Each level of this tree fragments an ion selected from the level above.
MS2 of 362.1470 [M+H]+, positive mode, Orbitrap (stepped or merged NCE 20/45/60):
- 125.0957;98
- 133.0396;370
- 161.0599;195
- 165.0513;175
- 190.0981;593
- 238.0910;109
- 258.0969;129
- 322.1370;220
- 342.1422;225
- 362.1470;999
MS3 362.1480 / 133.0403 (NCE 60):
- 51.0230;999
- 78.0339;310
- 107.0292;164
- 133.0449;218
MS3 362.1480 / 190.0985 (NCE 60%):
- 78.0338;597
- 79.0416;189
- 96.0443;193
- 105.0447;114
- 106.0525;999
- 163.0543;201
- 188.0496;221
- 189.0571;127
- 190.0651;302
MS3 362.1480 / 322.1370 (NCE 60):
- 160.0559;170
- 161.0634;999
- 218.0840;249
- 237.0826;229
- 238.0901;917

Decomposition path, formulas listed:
C19H19F3N3O+, minus C12H14F3N gives C7H5N2O+
C19H19F3N3O+, minus C9H7F3 gives C10H12N3O+
C19H19F3N3O+, minus F2H2 gives C19H17FN3O+
Q: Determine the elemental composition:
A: C19H18F3N3O
Q: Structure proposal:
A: O=C(NC1CC1)c1ccc(N2CCc3cccc(C(F)(F)F)c3C2)nc1
